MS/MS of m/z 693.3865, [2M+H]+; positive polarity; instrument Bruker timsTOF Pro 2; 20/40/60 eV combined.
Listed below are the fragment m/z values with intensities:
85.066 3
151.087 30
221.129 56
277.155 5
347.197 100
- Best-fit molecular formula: C19H26N2O4
- Please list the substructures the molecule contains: amide, lactam, benzene ring
- Propose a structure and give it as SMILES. CN1C(=O)C(C)(C)COc2ccc(NC(=O)CC3CCCCO3)cc21
- What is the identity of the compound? 2-(oxan-2-yl)-N-(3,3,5-trimethyl-4-oxo-2,3,4,5-tetrahydro-1,5-benzoxazepin-7-yl)acetamide
